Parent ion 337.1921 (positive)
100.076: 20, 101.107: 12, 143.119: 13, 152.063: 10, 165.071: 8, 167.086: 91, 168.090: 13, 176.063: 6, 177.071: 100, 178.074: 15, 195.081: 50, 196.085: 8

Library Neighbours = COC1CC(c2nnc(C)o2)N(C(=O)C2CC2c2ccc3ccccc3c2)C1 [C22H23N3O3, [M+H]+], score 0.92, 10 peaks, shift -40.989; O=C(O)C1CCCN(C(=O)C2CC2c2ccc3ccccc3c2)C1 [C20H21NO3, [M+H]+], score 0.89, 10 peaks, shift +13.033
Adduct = [M+H]+
Neutral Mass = 336.1838
Formula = C21H24N2O2
Name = 1-{4-[2-(naphthalen-1-yl)cyclopropanecarbonyl]-1,4-diazepan-1-yl}ethan-1-one
Smiles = c1cccc2c(C3CC3C(=O)N3CCCN(C(C)=O)CC3)cccc12
Instrument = Bruker timsTOF Pro 2
Collision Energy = 40 eV
Ccs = 178.2
